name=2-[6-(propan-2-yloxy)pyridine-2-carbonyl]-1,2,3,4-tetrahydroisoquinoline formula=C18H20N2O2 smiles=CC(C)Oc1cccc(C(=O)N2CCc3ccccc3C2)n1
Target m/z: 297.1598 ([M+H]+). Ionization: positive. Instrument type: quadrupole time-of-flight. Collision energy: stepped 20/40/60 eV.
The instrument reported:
> 30 %	94.029 [C5H4NO+]; 255.114 [C15H15N2O2+]
5–30 %	115.055 [C9H7+]; 117.070 [C9H9+]; 122.024 [C6H4NO2+]
≤ 5 %	66.035 [C4H4N+]; 91.055 [C7H7+]; 132.081 [C9H10N+]; 134.097 [C9H12N+]; 237.103 [C15H13N2O+]; 238.089 [C15H12NO2+]; 297.160 [C18H21N2O2+]
CCS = 175.6
